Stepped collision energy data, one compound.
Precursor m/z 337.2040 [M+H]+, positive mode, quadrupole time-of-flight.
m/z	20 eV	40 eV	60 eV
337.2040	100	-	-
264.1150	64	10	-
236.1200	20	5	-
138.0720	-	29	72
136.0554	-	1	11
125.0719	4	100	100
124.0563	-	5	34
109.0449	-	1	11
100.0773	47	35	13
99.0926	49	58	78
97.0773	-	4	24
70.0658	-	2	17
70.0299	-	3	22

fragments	264.1150 C13H15FN3O2+; 236.1200 C12H15FN3O+; 136.0554 C8H7FN+; 124.0563 C7H7FN+; 109.0449 C7H6F+; 100.0773 C5H10NO+; 99.0926 C5H11N2+; 97.0773 C5H9N2+
formula	C17H25FN4O2
smiles	CC(C)N(C)C(=O)N1CCN(CC(=O)Nc2ccc(F)cc2)CC1
